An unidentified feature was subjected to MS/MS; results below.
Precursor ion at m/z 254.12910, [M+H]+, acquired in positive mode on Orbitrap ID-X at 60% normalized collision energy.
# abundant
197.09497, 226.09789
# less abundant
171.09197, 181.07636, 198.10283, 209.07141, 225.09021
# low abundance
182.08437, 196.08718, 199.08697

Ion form [M+H]+; neutral M computed as 254.12910 - 1.0073 = 253.1218.
Considering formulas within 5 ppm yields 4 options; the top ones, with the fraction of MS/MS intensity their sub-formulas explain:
C7H17ClFN7 +0.1 ppm, 37%
C15H15N3O +1.2 ppm, 100%
C12H16FN3O2 -3.3 ppm, 0%
C7H19N5O3S +3.8 ppm, 48%
The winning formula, C15H15N3O, shows a +1.2 ppm deviation and RDBE 10.
Annotated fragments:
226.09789 C13H12N3O+, loss of ethylene (C2H4)
225.09021 C13H11N3O+, loss of C2H5
209.07141 C13H9N2O+, loss of C2H7N
198.10283 C12H12N3+, loss of C3H4O
196.08718 C12H10N3+, loss of C3H6O
181.07636 C12H9N2+, loss of C3H7NO
On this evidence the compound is Ethacridine (C15H15N3O), SMILES c12ccc(OCC)cc1c(N)c1ccc(N)cc1n2.
Chemotaxonomic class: Quinolines and derivatives / Benzoquinolines
